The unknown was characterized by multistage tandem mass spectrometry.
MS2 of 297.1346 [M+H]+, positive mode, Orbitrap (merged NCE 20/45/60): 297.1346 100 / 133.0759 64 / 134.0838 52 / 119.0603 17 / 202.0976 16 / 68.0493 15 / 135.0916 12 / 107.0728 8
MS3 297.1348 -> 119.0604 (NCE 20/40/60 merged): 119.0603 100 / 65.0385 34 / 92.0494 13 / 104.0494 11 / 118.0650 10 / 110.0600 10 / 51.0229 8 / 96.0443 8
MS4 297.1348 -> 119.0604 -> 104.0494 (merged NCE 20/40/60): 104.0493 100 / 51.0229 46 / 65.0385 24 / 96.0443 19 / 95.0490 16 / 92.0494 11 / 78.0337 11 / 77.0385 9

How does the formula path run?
C16H17N4O2+ -(C9H10N2O2)-> C7H7N2+ -(HN)-> C7H6N+
Determine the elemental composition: C16H16N4O2. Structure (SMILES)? O=C(c1cc(=O)[nH]c(C2CC2)n1)N1CCCc2ncccc21.
